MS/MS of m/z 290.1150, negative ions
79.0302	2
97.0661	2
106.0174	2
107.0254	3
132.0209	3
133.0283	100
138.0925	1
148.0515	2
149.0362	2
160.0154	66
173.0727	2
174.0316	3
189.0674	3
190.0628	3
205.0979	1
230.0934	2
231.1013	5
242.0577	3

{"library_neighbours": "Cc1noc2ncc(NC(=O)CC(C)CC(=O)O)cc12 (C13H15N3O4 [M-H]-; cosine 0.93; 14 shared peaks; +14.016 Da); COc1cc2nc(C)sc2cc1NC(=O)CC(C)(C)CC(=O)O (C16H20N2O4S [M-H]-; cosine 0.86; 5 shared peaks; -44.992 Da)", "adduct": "[M-H]-", "formula": "C14H17N3O4", "fragments": "190.0628 C9H8N3O2-; 160.0154 C7H2N3O2-", "groups": "carboxylic acid; amide; pyridine", "smiles": "Cc1noc2ncc(NC(=O)CC(C)(C)CC(=O)O)cc12", "instrument": "Bruker timsTOF Pro 2", "collision_energy": "40 eV", "ccs": "169.4"}
